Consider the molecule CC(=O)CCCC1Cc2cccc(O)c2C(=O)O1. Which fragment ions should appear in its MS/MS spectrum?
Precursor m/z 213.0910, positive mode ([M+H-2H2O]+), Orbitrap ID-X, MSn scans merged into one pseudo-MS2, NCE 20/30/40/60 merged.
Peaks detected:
Mz 43.0178 Int 16 C2H3O+
Mz 152.0620 Int 43
Mz 165.0700 Int 21
Mz 171.0804 Int 17 C12H11O+
Mz 185.0963 Int 15 C13H13O+
Mz 195.0806 Int 100 C14H11O+
Mz 213.0912 Int 72 C14H13O2+
